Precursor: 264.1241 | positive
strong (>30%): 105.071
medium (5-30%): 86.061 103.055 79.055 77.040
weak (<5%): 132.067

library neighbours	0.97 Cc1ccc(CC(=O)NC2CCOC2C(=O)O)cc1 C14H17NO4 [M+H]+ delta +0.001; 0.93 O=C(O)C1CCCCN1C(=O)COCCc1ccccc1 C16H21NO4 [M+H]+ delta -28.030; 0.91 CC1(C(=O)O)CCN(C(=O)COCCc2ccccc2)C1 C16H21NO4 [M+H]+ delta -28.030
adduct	[M+H]+
neutral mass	263.1158
formula	C14H17NO4
diagnostic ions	77.040 = phenyl
smiles	c1ccccc1C(C)C(=O)NC1CCOC1C(=O)O
name	(2RS,3SR)-3-[(2R)-2-phenylpropanamido]oxolane-2-carboxylic acid
instrument	Bruker timsTOF Pro 2
collision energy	40 eV
ccs	157.4
